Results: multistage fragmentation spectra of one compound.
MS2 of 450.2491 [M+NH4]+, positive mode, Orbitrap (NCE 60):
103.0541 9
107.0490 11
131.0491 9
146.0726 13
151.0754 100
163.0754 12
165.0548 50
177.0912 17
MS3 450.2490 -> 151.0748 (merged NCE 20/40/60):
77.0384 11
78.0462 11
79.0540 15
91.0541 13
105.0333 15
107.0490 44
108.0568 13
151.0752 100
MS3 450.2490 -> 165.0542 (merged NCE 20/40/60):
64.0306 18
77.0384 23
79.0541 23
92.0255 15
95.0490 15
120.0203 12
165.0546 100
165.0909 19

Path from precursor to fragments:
C24H36NO7+ -(C15H25NO5)-> C9H11O2+
C24H36NO7+ -(C15H27NO4)-> C9H9O3+
What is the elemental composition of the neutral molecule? C24H32O7
Connectivity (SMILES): COCC(Cc1ccc(OC)c(OC)c1)C(COC)Cc1cc(OC)c2c(c1)OCO2
Identified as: Niranthin
